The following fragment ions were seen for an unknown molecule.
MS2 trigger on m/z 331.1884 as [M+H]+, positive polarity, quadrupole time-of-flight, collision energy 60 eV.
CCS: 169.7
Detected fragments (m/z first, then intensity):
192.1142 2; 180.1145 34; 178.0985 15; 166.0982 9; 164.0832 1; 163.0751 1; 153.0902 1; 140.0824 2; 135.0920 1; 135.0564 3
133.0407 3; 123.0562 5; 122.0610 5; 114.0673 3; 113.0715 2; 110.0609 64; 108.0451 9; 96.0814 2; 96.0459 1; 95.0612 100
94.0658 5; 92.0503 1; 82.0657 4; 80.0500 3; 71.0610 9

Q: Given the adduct [M+H]+, what is the neutral mass? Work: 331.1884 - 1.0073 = 330.1811 Da.
Within 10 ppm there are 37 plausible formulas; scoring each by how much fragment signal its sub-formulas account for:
C13H23FN6O3 -1.3 ppm, 100%
C16H22N6O2 +2.1 ppm, 100%
C14H27N4O3P -2.9 ppm, 100%
C15H27ClN4O2 -3.4 ppm, 100%
C13H26N6O2S -8.1 ppm, 99%
Tie-break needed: C16H22N6O2 = C13H23FN6O3 on fragment coverage. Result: C16H22N6O2 (+2.1 ppm, RDBE 9).
Taking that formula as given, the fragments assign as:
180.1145 C9H14N3O+, loss of C7H9N3O
178.0985 C9H12N3O+, loss of C7H11N3O
166.0982 C8H12N3O+, loss of C8H11N3O
123.0562 C6H7N2O+, loss of C10H16N4O
110.0609 C6H8NO+, loss of C10H15N5O
108.0451 C6H6NO+, loss of C10H17N5O
95.0612 C5H7N2+, loss of C11H16N4O2
94.0658 C6H8N+, loss of C10H15N5O2
82.0657 C5H8N+, loss of C11H15N5O2
Verdict: CN(C)c1nc(O)cc(C2CCN(C(=O)Cc3ccn(C)n3)C2)n1 (formula C16H22N6O2).
